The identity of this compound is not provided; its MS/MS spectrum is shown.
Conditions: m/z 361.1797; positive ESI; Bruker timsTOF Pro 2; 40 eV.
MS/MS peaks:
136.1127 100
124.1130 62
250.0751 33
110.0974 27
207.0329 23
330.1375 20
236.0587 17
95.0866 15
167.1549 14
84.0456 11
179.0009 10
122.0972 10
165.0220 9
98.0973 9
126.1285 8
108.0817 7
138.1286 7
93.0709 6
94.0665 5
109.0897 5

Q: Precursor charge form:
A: [M+H]+
Q: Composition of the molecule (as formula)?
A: C19H25ClN4O
Q: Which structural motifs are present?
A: amide, tertiary amine, nitrile, benzene ring, piperidine, pyrrolidine, aryl chloride
Q: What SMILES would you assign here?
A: CN1CCCC12CCN(CCC(=O)Nc1ccc(C#N)c(Cl)c1)CC2
Q: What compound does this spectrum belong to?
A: N-(3-chloro-4-cyanophenyl)-3-{1-methyl-1,8-diazaspiro[4.5]decan-8-yl}propanamide
